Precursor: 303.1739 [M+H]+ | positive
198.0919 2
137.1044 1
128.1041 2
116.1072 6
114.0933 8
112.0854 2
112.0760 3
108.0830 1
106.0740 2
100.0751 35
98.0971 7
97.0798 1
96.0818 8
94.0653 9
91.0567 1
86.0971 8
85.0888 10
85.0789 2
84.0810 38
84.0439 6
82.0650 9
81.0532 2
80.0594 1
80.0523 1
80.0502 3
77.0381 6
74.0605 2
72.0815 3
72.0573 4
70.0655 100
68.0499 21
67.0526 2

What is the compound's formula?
C14H26N2O3S
Major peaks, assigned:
114.0933 C6H12NO+; 100.0751 C5H10NO+; 94.0653 C6H8N+; 85.0888 C5H11N+; 84.0810 C5H10N+; 82.0650 C5H8N+; 70.0655 C4H8N+; 68.0499 C4H6N+
Ring/double-bond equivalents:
3
What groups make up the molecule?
sulfonamide, morpholine
Structure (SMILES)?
CC1COC(C)CN1S(=O)(=O)N(CC1CC1)CC1CC1
Chemical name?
N,N-bis(cyclopropylmethyl)-2,5-dimethylmorpholine-4-sulfonamide
MS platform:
Bruker timsTOF Pro 2
CE:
60 eV
Collision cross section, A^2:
163.7
